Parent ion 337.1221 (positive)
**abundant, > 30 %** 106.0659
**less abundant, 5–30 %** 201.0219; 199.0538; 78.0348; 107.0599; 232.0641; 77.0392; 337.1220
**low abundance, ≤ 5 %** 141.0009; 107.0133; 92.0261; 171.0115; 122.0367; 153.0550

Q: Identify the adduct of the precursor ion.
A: [M+H]+
Q: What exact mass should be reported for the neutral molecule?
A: 336.1144
Q: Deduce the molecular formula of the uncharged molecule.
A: C16H20N2O4S
Q: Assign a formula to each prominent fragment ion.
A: 201.0219 C8H9O4S+, 199.0538 C8H11N2O2S+, 106.0659 C7H8N+
Q: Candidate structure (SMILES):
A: c1(OC)cccc(OC)c1S(=O)(=O)N(C)C(C)c1ccccn1
Q: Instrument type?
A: Bruker timsTOF Pro 2
Q: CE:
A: stepped 20/40/60 eV
Q: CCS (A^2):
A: 172.3
